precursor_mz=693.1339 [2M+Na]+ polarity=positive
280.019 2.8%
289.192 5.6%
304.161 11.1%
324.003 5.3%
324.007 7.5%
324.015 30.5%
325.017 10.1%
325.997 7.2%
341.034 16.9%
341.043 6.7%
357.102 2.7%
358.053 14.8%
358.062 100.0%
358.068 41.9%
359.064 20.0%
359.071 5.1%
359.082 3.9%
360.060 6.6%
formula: C15H14FN3O3S
instrument: Bruker timsTOF Pro 2
collision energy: 40 eV
